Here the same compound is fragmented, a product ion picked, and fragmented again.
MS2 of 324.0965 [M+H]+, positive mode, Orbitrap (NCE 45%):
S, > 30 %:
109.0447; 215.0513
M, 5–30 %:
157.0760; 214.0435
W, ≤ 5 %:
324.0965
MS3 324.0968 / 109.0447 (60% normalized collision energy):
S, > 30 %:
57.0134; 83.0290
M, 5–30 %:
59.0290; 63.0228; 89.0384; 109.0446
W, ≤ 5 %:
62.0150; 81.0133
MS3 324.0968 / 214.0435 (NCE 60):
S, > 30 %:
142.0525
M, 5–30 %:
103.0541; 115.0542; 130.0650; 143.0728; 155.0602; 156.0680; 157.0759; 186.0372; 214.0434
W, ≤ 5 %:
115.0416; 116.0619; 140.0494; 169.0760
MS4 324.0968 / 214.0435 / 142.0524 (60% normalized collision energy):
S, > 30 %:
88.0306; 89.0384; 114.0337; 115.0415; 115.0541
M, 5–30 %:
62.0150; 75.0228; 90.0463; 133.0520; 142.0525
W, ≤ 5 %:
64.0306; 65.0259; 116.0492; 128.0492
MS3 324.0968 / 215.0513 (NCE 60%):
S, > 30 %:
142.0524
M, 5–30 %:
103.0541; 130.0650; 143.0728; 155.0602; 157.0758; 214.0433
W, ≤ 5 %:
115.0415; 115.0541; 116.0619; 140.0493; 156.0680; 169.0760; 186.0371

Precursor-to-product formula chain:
C18H15FN3S+, minus C11H9N3S gives C7H6F+
C18H15FN3S+, minus C7H7F gives C11H8N3S+
C18H15FN3S+, minus C7H6F gives C11H9N3S+
Give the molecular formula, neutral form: C18H14FN3S
Structure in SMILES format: Cc1cc2nnc(SCc3ccccc3F)n2c2ccccc12
